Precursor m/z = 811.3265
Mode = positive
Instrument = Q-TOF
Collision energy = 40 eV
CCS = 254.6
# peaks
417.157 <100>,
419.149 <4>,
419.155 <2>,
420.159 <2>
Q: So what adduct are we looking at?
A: [2M+Na]+
Q: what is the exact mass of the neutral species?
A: 394.1675
Q: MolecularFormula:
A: C18H26N4O4S
